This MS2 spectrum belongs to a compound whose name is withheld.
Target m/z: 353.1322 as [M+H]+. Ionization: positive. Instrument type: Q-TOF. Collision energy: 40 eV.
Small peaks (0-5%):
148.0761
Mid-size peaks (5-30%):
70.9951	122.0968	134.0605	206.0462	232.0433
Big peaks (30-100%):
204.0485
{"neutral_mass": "352.1245", "precursor_ion": "C20H21N2O2S+", "fragments": "232.0433 C12H10NO2S+; 204.0485 C11H10NOS+; 134.0605 C8H8NO+", "formula": "C20H20N2O2S", "rdbe": "12", "groups": "amide; methoxy; benzene ring; thiazole", "smiles": "COc1cccc(-c2nc(CC(=O)Nc3cc(C)ccc3C)cs2)c1"}
